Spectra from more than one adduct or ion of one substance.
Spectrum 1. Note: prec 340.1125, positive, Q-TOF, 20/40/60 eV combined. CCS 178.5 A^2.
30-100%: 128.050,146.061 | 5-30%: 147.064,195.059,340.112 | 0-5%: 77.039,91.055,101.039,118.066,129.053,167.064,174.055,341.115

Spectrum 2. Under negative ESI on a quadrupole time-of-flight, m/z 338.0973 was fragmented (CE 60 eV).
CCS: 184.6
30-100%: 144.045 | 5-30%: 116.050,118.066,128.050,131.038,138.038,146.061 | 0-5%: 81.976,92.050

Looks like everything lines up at 339.1052 from 340.1125 as [M+H]+, 339.1046 from 338.0973 as [M-H]- neutral.
{"formula": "C18H17N3O2S", "fragments": "from the [M-H]- precursor, 146.061 C9H8NO-; 144.045 C9H6NO-; 131.038 C8H5NO-; 128.050 C9H6N-; 116.050 C8H6N-", "smiles": "CCc1c(C)sc(NC(=O)C2CC(=O)Nc3ccccc32)c1C#N", "name": "N-(3-cyano-4-ethyl-5-methylthiophen-2-yl)-2-oxo-1,2,3,4-tetrahydroquinoline-4-carboxamide"}
